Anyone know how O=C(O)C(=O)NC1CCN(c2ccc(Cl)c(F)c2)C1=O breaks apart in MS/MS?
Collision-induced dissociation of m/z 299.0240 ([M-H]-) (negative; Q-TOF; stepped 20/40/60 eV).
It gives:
271.031 (2, C11H9ClFN2O3-), 227.040 (62, C10H9ClFN2O-), 199.044 (100, C9H9ClFN2-), 170.018 (21, C8H6ClFN-), 156.001 (24, C7H4ClFN-), 144.002 (13, C6H4ClFN-), 128.990 (9, C6H3ClF-), 70.031 (4, C3H4NO-)
Collision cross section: 172.3
